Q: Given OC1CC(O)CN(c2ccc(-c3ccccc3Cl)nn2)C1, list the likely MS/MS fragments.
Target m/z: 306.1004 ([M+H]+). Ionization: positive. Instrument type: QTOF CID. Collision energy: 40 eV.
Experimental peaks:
149.016 76 / 156.068 90 C10H8N2+ / 177.034 108 / 189.022 306 C10H6ClN2+ / 191.037 342 C10H8ClN2+ / 206.048 344 C10H9ClN3+ / 207.033 102 / 218.048 254 C11H9ClN3+ / 230.049 366 C12H9ClN3+ / 232.064 205 C12H11ClN3+ / 234.103 72 C15H12N3+ / 242.049 178 C13H9ClN3+ / 244.064 999 C13H11ClN3+ / 270.080 565 C15H13ClN3+ / 288.091 958 C15H15ClN3O+ / 306.101 576 C15H17ClN3O2+
